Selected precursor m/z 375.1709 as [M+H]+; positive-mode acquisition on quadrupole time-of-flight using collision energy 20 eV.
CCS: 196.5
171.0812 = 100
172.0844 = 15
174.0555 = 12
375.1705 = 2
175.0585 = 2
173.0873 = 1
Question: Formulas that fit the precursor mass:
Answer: C23H22N2O3 (+1.6 ppm), C16H19FN8O2 (+5.7 ppm), C13H23ClF4N6 (+7.3 ppm); 93 CHNOPSFCl formulas within 10 ppm
Question: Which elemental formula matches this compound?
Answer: C23H22N2O3
Question: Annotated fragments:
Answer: 174.0555 C10H8NO2+, 171.0812 C12H11O+
Question: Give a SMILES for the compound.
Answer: COc1ccc2cc(CN(C)C(=O)c3ccc4c(c3)CCC(=O)N4)ccc2c1
Question: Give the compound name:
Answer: N-[(6-methoxynaphthalen-2-yl)methyl]-N-methyl-2-oxo-1,2,3,4-tetrahydroquinoline-6-carboxamide
